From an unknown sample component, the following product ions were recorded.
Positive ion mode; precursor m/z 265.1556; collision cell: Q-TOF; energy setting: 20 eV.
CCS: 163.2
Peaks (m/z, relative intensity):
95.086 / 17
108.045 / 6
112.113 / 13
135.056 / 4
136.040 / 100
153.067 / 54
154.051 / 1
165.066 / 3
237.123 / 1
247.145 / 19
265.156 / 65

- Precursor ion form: [M+H]+
- Which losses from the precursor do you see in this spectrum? H2O (water) to 247.145
- Molecular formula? C14H20N2O3
- Annotation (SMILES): O=C(NC(CO)C1CCCC1)c1ncoc1C1CC1
